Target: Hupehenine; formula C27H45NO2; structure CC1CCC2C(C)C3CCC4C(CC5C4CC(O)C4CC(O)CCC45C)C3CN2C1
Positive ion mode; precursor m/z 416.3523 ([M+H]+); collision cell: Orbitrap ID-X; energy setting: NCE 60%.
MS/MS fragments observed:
msms = [(416.3526, 100, "C27H46NO2+"), (119.0851, 52, "C9H11+"), (107.0851, 7, "C8H11+"), (98.0960, 30, "C6H12N+"), (95.0852, 2, "C7H11+"), (91.0538, 6, "C7H7+"), (81.0693, 2, "C6H9+")]
